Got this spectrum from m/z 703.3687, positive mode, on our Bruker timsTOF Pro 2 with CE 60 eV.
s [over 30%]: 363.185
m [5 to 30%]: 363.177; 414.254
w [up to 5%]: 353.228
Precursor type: [2M+Na]+
Proposed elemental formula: C19H24N4O2
What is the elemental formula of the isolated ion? C38H48N8NaO4+
